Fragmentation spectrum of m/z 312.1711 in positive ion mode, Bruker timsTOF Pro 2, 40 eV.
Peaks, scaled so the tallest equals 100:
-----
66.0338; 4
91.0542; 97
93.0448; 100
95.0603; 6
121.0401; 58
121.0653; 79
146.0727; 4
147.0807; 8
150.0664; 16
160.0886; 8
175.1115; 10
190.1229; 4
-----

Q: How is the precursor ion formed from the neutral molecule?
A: [M+H]+
Q: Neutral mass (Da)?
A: 311.1634
Q: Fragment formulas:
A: 121.0653 C8H9O+, 93.0448 C5H5N2+, 91.0542 C7H7+
Q: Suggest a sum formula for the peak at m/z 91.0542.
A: C7H7+
Q: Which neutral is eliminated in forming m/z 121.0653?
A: C10H13N3O
Q: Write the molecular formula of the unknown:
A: C18H21N3O2
Q: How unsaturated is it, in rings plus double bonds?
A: 10
Q: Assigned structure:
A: Cc1cnc(C(=O)N2CCCC2Cc2ccccc2OC)cn1
